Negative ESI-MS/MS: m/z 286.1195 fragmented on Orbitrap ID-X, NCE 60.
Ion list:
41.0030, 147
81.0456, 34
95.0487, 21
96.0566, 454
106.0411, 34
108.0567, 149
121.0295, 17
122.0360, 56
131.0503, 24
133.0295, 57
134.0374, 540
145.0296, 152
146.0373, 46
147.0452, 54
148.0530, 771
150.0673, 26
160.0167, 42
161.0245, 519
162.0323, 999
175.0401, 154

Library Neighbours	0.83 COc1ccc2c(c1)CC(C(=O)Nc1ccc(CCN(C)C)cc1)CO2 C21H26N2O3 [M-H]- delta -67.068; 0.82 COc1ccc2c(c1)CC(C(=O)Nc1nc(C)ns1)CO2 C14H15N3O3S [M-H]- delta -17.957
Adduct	[M-H]-
Candidate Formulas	C15H17N3O3 (-0.7 ppm), C7H19ClFN7O2 (-1.7 ppm), C9H18N7O2P (+2.8 ppm), C10H17F4N3O2 (+3.8 ppm); 14 CHNOPSFCl formulas within 5 ppm
Formula	C15H17N3O3
Smiles	COc1ccc2c(c1)CC(C(=O)Nc1cc(C)[nH]n1)CO2
